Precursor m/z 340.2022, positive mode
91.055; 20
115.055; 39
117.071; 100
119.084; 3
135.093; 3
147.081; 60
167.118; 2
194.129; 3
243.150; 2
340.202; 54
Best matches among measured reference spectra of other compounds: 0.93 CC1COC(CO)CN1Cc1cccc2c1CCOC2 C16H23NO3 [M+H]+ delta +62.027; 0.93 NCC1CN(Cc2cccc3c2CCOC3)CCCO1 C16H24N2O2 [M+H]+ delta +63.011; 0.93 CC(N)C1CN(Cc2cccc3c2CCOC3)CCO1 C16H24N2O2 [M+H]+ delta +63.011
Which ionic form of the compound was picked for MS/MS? [M+H]+
Which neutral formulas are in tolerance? C20H25N3O2 (+0.7 ppm), C14H31Cl2N5 (-2.1 ppm), C17H29ClF3N (+2.5 ppm), C13H30N3O5P (+7.7 ppm), C18H24F3N3 (+7.9 ppm); 29 CHNOPSFCl formulas within 10 ppm
Which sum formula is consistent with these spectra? C20H25N3O2
Annotate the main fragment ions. 147.081 C10H11O+; 119.084 C9H11+; 117.071 C9H9+; 115.055 C9H7+; 91.055 C7H7+
Substructures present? lactam; benzene ring; pyrazole
Report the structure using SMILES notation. Cc1nn(Cc2cccc3c2CCOC3)c(C)c1C1CCCC(=O)N1
Instrument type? Bruker timsTOF Pro 2
Which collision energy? stepped 20/40/60 eV
CCS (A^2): 188.1
